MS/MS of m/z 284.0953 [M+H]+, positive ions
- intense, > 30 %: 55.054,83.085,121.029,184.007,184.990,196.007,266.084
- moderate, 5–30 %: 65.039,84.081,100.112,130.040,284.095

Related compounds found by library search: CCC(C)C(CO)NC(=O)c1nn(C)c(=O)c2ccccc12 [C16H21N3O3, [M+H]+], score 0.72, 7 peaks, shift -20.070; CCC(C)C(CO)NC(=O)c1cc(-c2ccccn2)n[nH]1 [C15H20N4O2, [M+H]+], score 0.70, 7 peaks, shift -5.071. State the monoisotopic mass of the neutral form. 283.0878. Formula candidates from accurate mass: C13H17NO4S (+0.7 ppm), C13H15ClFN3O (-2.6 ppm), C8H18ClN5O2S (+3.7 ppm), C14H10FN5O (+3.8 ppm), C8H12F3N5O3 (-4.2 ppm); 14 CHNOPSFCl formulas within 5 ppm. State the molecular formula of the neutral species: C13H17NO4S. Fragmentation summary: 266.084 C13H16NO3S+, 184.990 C7H5O4S+, 184.007 C7H6NO3S+, 83.085 C6H11+, 55.054 C4H7+. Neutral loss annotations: H2O (water) to 266.084. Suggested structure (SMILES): CC1CCCCN1S(=O)(=O)c1ccccc1C(=O)O. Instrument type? Orbitrap ID-X. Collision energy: merged NCE 20/30/60.
